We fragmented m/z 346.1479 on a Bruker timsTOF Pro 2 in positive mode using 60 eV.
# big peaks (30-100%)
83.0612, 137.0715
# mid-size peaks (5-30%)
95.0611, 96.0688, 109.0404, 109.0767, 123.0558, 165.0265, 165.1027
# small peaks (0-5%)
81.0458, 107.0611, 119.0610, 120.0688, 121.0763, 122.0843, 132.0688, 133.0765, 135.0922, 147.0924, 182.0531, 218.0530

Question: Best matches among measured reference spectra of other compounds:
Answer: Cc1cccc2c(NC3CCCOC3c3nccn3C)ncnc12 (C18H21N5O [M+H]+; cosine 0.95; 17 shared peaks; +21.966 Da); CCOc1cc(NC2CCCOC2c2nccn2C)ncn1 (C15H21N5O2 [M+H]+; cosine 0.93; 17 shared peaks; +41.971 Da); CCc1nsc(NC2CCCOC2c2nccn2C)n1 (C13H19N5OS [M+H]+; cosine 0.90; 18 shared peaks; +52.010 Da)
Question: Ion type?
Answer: [M+H]+
Question: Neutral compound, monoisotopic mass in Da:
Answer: 345.1401
Question: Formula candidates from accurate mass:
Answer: C17H17F2N5O (+1.5 ppm), C14H18F3N5O2 (-1.8 ppm), C14H23F4NO2S (+6.0 ppm); 59 CHNOPSFCl formulas within 10 ppm
Question: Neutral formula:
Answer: C17H17F2N5O
Question: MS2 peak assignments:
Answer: 165.1027 C9H13N2O+; 165.0265 C8H3F2N2+; 137.0715 C7H9N2O+; 135.0922 C8H11N2+; 123.0558 C6H7N2O+; 109.0404 C5H5N2O+; 83.0612 C4H7N2+
Question: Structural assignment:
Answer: Cn1ccnc1C1OCCCC1Nc1ncnc2cc(F)c(F)cc12
